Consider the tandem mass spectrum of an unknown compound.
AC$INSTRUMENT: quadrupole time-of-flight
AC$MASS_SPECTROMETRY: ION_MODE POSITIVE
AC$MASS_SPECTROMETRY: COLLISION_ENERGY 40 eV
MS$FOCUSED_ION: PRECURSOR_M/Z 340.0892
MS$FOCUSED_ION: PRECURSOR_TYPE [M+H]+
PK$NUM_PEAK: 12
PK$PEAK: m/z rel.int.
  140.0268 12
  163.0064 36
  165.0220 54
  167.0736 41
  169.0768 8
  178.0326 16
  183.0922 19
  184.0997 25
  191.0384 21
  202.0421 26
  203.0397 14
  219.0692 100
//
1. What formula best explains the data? C15H18ClN3O2S
2. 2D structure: N#Cc1cccc(Cl)c1N1CCC(N2CCCS2(=O)=O)CC1
